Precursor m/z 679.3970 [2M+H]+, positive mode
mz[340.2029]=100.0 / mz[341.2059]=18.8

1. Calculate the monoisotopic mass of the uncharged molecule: 339.1947
2. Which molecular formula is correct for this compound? C20H25N3O2
3. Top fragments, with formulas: 340.2029 C20H26N3O2+
4. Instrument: Bruker timsTOF Pro 2
5. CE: 20 eV
6. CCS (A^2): 255.3
